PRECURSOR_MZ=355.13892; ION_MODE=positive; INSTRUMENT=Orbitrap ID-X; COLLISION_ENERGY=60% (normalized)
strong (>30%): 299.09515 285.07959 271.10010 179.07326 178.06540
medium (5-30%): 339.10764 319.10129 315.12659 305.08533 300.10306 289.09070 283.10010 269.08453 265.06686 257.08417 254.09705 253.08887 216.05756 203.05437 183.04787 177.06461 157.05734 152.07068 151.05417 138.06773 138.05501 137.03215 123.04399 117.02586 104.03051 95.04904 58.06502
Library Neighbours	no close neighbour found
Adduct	[M+H]+
Neutral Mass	354.1304
Candidate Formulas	C11H15FN10O3 (+1.1 ppm), C8H19ClF4N8O (+2.8 ppm), C16H17F3N4O2 (+3.6 ppm), C11H23F4N2O4P (-4.3 ppm), C16H25F3OS2 (+4.9 ppm); 42 CHNOPSFCl formulas within 5 ppm
Formula	C16H17F3N4O2
Precursor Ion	C16H18F3N4O2+
Smiles	COc1ccc(Nc2ncc(C(F)(F)F)c(NC3CC3)n2)cc1OC
